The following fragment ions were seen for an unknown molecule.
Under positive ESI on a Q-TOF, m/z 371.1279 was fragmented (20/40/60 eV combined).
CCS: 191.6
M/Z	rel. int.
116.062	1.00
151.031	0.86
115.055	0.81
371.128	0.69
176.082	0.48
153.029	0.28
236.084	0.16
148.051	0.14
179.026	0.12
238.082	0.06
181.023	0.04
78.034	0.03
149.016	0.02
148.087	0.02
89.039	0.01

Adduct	[M+H]+
Formula	C19H19ClN4O2
Smiles	c1c(Cl)cccc1C1(C(=O)NCCCn2nc3ccccn3c2=O)CC1
